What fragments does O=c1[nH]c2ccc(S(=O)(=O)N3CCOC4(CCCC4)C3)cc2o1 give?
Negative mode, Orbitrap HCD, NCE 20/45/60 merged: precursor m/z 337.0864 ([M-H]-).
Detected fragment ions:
41.9981: 3 "CNO-"; 68.0136: 4; 81.0214: 2 "C4H3NO-"; 133.0163: 79 "C7H3NO2-"; 149.0111: 28; 196.9782: 12 "C7H3NO4S-"; 337.0862: 100 "C15H17N2O5S-"
